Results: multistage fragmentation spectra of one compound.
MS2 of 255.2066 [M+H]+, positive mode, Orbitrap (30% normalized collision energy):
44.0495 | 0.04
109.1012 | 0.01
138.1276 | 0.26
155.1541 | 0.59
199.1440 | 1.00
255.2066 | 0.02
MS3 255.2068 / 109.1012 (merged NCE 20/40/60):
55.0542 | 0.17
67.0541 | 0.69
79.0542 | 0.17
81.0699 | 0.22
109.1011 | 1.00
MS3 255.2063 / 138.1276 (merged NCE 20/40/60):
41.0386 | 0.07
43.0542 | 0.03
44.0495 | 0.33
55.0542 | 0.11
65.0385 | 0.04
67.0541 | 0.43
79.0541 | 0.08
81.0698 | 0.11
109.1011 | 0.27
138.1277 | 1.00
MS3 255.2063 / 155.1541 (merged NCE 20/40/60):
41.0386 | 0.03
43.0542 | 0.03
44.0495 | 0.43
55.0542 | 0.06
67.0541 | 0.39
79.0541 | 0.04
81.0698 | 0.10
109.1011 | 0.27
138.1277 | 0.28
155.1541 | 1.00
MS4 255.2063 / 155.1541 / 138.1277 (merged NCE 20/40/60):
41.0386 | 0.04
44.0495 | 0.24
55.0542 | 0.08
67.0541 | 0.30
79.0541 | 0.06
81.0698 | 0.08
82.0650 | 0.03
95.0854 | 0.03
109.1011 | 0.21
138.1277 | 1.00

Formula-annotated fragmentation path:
C14H27N2O2+, minus C6H14N2O2 gives C8H13+
C14H27N2O2+, minus C5H11NO2 gives C9H16N+
C14H27N2O2+, minus C5H8O2 gives C9H19N2+, minus H3N gives C9H16N+
{"formula": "C14H26N2O2", "smiles": "CC(C)(C)OC(=O)NC1CCCC12CCNCC2"}
